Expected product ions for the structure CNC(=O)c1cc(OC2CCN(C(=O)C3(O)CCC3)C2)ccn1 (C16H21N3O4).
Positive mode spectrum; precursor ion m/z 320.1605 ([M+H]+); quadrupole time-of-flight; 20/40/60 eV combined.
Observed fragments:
#Peak m/z | abundance | ion
68.0495 | 24 | C4H6N+
70.0652 | 768 | C4H8N+
94.0289 | 562 | C5H4NO+
108.0450 | 98 | C6H6NO+
122.0242 | 121 | C6H4NO2+
135.0559 | 626 | C7H7N2O+
150.0917 | 85 | C9H12NO+
153.0666 | 999 | C7H9N2O2+
168.1026 | 104 | C9H14NO2+
222.1235 | 25 | C11H16N3O2+
302.1504 | 54 | C16H20N3O3+
320.1612 | 588 | C16H22N3O4+
Ion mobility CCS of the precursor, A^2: 168.5
